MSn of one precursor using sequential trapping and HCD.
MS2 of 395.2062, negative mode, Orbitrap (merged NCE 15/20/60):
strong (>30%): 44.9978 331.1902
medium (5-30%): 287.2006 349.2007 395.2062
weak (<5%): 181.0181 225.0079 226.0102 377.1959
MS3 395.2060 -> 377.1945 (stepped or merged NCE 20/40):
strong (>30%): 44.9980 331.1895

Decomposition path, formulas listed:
C21H31O7- -(H2O)-> C21H29O6-
- Which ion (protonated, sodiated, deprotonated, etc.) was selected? [M+HCOO]-
- Candidate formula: C20H30O5
- Assigned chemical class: Lactones / Gamma butyrolactones
- Which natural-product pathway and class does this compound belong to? Terpenoids > Diterpenoids > Labdane diterpenoids
- Structure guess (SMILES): C=C1CCC2C(C)(CO)C(O)CCC2(C)C1CC=C1C(=O)OCC1O
- Compound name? Andrographolide
